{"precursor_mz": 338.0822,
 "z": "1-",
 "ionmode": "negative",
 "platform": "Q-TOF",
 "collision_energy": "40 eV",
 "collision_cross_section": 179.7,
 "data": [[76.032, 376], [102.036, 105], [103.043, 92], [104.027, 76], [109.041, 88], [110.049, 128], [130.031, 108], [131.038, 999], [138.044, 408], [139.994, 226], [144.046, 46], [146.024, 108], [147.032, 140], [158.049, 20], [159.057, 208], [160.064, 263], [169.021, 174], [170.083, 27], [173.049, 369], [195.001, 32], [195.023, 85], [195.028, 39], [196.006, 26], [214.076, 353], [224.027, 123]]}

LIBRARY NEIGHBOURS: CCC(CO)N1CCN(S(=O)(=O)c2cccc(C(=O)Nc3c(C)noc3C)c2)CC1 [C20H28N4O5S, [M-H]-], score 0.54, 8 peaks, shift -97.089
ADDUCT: [M-H]-
FORMULA: C14H17N3O5S
FRAGMENTS: 169.021 C7H7NO2S-; 138.044 C6H6N2O2-; 76.032 C6H4-
SMILES: CON(C)S(=O)(=O)c1cccc(C(=O)Nc2c(C)noc2C)c1
